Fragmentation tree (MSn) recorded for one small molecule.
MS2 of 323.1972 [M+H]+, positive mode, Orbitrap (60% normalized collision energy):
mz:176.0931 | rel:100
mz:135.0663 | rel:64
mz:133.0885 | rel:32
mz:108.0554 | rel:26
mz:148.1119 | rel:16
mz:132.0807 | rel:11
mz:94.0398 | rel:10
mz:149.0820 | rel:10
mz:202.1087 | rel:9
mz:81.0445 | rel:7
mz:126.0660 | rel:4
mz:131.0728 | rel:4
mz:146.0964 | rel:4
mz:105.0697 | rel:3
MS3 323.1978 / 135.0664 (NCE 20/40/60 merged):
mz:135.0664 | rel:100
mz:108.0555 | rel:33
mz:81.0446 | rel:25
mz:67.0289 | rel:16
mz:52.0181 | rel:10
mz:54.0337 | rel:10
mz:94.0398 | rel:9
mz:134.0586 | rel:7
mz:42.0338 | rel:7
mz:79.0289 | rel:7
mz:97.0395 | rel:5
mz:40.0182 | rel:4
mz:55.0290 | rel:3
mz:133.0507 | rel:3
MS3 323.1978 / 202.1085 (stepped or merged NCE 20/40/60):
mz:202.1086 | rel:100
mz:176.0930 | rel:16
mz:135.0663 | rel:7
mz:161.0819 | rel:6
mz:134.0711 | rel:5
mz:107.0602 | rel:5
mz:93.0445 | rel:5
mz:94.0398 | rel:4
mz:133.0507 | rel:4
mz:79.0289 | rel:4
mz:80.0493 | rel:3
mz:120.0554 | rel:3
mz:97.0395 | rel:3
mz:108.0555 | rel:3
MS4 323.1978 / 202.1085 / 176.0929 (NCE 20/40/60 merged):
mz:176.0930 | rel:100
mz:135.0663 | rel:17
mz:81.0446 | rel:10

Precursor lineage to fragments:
C18H23N6+, minus C12H16N2 gives C6H7N4+
C18H23N6+, minus C8H11N gives C10H12N5+, minus C2H2 gives C8H10N5+
1. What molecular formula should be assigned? C18H22N6
2. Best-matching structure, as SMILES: c1(C)c(C)cccc1N1CCN(c2nccn3c(C)nnc23)CC1
